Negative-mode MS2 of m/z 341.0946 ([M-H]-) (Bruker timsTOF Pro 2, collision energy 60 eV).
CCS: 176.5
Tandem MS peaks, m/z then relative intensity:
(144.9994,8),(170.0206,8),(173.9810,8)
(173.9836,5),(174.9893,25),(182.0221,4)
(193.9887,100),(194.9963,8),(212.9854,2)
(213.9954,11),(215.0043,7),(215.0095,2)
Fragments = 213.9954 C9H3F3NS-, 194.9963 C9H3F2NS-, 193.9887 C9H2F2NS-, 174.9893 C9H2FNS-, 173.9810 C9HFNS-, 170.0206 C8H3F3N-, 144.9994 C8H3NS-
Formula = C16H17F3N2OS
Groups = amide, nitrile, thioether, benzene ring, piperidine, trifluoromethyl
Smiles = CC1CCN(C(=O)CSc2ccc(C#N)c(C(F)(F)F)c2)CC1
